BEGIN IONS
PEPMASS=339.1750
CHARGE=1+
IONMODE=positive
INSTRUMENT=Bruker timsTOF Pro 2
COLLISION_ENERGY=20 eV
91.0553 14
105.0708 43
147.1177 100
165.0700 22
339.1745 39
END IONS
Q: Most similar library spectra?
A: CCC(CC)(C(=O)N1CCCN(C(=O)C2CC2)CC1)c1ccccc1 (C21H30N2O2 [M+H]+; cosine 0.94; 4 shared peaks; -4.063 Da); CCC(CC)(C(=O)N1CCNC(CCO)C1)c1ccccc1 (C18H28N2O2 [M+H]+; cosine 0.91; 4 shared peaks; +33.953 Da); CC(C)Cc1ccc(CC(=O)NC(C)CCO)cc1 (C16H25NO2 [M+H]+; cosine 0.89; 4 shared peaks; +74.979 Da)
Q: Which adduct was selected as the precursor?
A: [M+H]+
Q: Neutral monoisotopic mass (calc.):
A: 338.1664
Q: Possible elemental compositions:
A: C16H31ClO3S (-1.5 ppm), C17H23F5O (+2.4 ppm), C17H26N2O3S (+3.9 ppm), C16H29Cl2FN2 (-4.3 ppm), C18H19FN6 (+6.5 ppm); 41 CHNOPSFCl formulas within 10 ppm
Q: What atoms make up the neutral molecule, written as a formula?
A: C17H26N2O3S
Q: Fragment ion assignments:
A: 147.1177 C11H15+
Q: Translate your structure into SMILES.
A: CCC(CC)(C(=O)N1CCC(NS(C)(=O)=O)C1)c1ccccc1
